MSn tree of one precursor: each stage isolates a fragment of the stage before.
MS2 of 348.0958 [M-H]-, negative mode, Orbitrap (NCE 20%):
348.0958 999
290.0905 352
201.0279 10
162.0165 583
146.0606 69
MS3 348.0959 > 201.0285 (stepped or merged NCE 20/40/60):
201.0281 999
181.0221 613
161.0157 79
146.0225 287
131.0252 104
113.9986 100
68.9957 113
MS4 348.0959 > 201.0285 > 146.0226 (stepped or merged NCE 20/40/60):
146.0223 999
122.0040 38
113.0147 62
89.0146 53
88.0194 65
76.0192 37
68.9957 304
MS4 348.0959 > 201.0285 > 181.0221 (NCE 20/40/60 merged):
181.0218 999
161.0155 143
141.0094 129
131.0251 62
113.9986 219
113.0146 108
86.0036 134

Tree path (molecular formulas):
C17H13F3N3O2- -(C9H9NO)-> C8H4F3N2O- -(C2HNO)-> C6H3F3N-
C17H13F3N3O2- -(C9H9NO)-> C8H4F3N2O- -(FH)-> C8H3F2N2O-
- Formula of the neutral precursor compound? C17H14F3N3O2
- Structure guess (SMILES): Cn1ccc2c(OCC(=O)Nc3ccc(C(F)(F)F)nc3)cccc21
- Best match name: EiM08-38345
